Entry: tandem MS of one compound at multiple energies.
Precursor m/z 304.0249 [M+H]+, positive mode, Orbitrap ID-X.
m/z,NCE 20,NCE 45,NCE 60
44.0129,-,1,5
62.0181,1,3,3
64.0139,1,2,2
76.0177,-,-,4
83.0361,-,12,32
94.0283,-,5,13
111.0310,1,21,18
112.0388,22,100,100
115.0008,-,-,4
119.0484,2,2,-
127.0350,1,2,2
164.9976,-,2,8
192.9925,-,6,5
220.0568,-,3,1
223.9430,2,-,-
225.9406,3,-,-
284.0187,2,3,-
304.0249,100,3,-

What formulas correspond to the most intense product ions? 94.0283 C5H4NO+. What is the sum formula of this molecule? C12H8F3NO3S. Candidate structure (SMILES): O=S(=O)(c1cccc(C(F)(F)F)c1)c1ccc(O)cn1.
